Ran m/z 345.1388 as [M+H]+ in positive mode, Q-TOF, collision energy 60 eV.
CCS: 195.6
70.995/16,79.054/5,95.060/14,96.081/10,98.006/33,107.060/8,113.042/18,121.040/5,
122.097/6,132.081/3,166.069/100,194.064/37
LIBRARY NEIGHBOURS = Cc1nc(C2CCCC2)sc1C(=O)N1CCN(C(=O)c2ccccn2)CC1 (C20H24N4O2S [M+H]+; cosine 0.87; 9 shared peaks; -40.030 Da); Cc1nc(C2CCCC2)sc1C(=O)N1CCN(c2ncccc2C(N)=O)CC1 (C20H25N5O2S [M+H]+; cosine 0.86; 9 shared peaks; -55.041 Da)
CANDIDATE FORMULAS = C12H24O11 (-1.0 ppm), C17H20N4O2S (+2.4 ppm), C22H17FN2O (-2.8 ppm); 72 CHNOPSFCl formulas within 10 ppm
FORMULA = C17H20N4O2S
SMILES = Cc1nc(C2CCCC2)sc1C(=O)NCC(=O)Nc1cccnc1
NAME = 2-[(2-cyclopentyl-4-methyl-1,3-thiazol-5-yl)formamido]-N-(pyridin-3-yl)acetamide
